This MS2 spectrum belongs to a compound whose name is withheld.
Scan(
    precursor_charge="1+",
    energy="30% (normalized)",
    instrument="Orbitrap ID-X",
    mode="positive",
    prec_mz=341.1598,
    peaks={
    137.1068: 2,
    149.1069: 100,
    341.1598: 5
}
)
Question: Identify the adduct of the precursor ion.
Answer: [M+H]+
Question: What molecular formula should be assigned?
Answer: C18H20N4O3
Question: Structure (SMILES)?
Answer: Cn1nc(CNC(=O)Cn2c(=O)oc3ccccc32)c2c1CCCC2
